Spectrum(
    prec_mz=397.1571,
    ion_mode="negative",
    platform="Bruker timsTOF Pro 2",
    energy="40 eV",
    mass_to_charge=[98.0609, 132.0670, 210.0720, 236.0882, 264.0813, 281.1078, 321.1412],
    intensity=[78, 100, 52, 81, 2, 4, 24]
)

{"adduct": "[M-H]-", "formula": "C22H23FN2O4", "smiles": "COCC(C)(NC(=O)CCc1c(-c2ccc(F)cc2)[nH]c2ccccc12)C(=O)O"}
